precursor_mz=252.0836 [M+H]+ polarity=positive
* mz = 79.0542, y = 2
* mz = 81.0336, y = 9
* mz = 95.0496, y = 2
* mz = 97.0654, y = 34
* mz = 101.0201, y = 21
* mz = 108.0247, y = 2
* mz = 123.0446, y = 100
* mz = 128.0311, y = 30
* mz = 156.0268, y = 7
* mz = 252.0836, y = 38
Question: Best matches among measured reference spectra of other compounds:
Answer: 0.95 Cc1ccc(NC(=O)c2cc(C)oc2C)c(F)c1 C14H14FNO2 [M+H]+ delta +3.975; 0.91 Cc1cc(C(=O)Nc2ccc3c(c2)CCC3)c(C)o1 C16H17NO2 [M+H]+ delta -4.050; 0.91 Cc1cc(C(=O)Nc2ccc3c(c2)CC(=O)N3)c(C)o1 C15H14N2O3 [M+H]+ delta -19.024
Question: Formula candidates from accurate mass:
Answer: C8H9N7O3 (-1.4 ppm), C13H11F2NO2 (+2.1 ppm), C16H13NS (-2.2 ppm), C8H12ClF2N5 (+5.6 ppm), C8H14FN3O3S (+9.3 ppm); 18 CHNOPSFCl formulas within 10 ppm
Question: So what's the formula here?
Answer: C13H11F2NO2
Question: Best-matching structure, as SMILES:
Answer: c1c(F)ccc(NC(=O)c2cc(C)oc2C)c1F
Question: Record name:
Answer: N-(2,4-difluorophenyl)-2,5-dimethylfuran-3-carboxamide
Question: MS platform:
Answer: Bruker timsTOF Pro 2
Question: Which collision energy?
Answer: stepped 20/40/60 eV
Question: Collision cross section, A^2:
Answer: 152.3
